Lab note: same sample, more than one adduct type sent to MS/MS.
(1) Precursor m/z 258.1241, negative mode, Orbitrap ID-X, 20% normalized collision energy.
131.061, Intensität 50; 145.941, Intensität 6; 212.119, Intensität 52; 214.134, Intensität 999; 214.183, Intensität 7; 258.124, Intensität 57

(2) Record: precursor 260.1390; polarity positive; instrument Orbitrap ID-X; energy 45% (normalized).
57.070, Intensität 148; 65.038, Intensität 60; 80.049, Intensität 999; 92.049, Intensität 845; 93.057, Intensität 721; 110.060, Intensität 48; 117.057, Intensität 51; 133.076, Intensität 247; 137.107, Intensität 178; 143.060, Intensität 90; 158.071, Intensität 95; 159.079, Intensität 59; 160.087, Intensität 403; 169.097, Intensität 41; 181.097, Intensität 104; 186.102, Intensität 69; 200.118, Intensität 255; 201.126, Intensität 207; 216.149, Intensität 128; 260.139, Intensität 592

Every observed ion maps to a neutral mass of 259.1314 from 258.1241 as [M-H]-; 259.1317 from 260.1390 as [M+H]+.
formula	C14H17N3O2
fragments	from the [M-H]- precursor, 214.134 C13H16N3-; 212.119 C13H14N3-; 131.061 C8H7N2-
smiles	CC(C)(C)c1cc(C(=O)O)nn1Cc1cccnc1
